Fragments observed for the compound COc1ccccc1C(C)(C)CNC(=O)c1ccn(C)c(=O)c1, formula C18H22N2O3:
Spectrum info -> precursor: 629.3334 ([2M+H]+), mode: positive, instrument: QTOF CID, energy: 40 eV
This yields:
Dominant (above 30% of base peak): 315.171 [C18H23N2O3+]
Intermediate (5-30%): 153.066 [C7H9N2O2+]; 188.107 [C12H14NO+]; 207.113 [C11H15N2O2+]
Minor (below 5%): 121.065; 136.039 [C7H6NO2+]; 163.113 [C11H15O+]
CCS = 251.6
